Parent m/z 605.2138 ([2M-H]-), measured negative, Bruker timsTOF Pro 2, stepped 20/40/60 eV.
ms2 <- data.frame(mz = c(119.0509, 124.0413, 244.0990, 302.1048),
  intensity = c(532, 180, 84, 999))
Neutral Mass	303.1107
Formula	C16H17NO5
Fragments	302.1048 C16H16NO5-, 124.0413 C6H6NO2-, 119.0509 C8H7O-
Smiles	Cc1cc(C(=O)NC(C)c2ccc(OCC(=O)O)cc2)co1
